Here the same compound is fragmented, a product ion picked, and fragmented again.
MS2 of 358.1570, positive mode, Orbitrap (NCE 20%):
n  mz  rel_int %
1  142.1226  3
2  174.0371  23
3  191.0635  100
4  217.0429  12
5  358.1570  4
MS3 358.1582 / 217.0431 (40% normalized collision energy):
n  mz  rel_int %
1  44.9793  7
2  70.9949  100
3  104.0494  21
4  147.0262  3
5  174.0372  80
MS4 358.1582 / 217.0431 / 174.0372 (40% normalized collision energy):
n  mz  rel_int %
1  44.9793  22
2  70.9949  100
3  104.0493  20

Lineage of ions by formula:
C19H24N3O2S+, minus C8H15NO gives C11H9N2OS+, minus CHNO gives C10H8NS+
ADDUCT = [M+H]+
FORMULA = C19H23N3O2S
SMILES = O=C(NCc1csc(-c2ccccc2)n1)NC1CCCC2OCCC12
